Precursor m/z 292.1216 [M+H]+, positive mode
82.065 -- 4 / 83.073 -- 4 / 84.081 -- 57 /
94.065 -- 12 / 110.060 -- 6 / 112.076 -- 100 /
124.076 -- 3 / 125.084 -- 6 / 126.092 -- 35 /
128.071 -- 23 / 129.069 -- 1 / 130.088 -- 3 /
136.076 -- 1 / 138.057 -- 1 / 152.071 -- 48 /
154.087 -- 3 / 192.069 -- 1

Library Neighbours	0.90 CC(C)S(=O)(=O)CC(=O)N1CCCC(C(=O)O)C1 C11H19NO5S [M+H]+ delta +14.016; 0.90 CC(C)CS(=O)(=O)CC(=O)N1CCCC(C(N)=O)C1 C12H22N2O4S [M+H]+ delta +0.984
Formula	C12H21NO5S
Precursor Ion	C12H22NO5S+
Fragments	152.071 C8H10NO2+, 112.076 C6H10NO+, 84.081 C5H10N+
Diagnostic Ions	84.081 = tetrahydropyridinium (piperidine type)
Groups	carboxylic acid, amide, sulfone, piperidine
Smiles	CC(C)CS(=O)(=O)CC(=O)N1CCCC(C(=O)O)C1
Instrument	Bruker timsTOF Pro 2
Collision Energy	40 eV
Ccs	162.2
